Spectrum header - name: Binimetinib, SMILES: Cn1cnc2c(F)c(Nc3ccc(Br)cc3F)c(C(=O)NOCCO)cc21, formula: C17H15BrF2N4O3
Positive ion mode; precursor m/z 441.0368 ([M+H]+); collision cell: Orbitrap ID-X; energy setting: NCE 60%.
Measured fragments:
strong (>30%): 150.0460 165.0695 285.0704
medium (5-30%): 138.0586 160.9395 180.0567 [C8H7FN3O+] 187.9504 [C6H4BrFN+] 191.0488 270.0471
weak (<5%): 109.0322 163.0539 164.0618 [C8H7FN3+] 257.0675 284.0627 [C15H8F2N3O+] 312.0001 335.9937 [C14H9BrF2N3+]
